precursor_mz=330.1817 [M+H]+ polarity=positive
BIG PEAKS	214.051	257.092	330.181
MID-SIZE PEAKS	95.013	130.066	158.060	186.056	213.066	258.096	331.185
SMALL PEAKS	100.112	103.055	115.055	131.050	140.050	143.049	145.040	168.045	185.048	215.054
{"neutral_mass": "329.1739", "formula": "C18H23N3O3", "fragments": "257.092 C14H13N2O3+; 214.051 C12H8NO3+; 213.066 C12H9N2O2+; 186.056 C11H8NO2+; 158.060 C10H8NO+; 145.040 C8H5N2O+; 130.066 C9H8N+; 95.013 C5H3O2+", "smiles": "o1cccc1C(=O)Nc1cccc(C(=O)NCCN(CC)CC)c1", "name": "N-(3-{[2-(diethylamino)ethyl]carbamoyl}phenyl)furan-2-carboxamide", "instrument": "Bruker timsTOF Pro 2", "collision_energy": "stepped 20/40/60 eV", "ccs": "185.5"}
